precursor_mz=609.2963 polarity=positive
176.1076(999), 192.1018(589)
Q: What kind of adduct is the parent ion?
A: [M+H]+
Q: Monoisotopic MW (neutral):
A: 608.2886
Q: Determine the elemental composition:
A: C37H40N2O6
Q: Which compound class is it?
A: Lignans, neolignans and related compounds
Q: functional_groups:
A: phenol; methoxy; tertiary amine; benzene ring
Q: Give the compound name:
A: Berbamine
Q: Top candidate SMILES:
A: COc1cc2c3cc1Oc1c(OC)c(OC)cc4c1C(Cc1ccc(O)c(c1)Oc1ccc(cc1)CC3N(C)CC2)N(C)CC4
Q: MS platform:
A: Orbitrap ID-X
Q: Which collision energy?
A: 45% (normalized)
